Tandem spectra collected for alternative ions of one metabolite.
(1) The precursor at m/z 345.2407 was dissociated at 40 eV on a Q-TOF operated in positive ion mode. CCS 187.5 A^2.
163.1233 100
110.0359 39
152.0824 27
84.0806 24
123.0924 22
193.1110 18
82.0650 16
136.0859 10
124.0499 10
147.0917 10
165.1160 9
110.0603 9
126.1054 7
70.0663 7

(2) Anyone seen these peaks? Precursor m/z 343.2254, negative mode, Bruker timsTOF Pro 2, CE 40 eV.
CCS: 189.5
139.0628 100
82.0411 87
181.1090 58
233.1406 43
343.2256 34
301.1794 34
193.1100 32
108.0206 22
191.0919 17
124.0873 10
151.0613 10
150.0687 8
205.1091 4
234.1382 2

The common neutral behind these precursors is 344.2334 from 345.2407 as [M+H]+; 344.2327 from 343.2254 as [M-H]-.
formula: C18H28N6O
fragments: from the [M-H]- precursor, 301.1794 C15H21N6O-, 233.1406 C12H17N4O-, 181.1090 C8H13N4O-, 139.0628 C5H7N4O-, 82.0411 C3H4N3-
smiles: Cc1nn(C)c(C)c1C1CCCN1CC(=O)Nc1ccnn1C(C)C
name: N-[1-(propan-2-yl)-1H-pyrazol-5-yl]-2-[2-(1,3,5-trimethyl-1H-pyrazol-4-yl)pyrrolidin-1-yl]acetamide
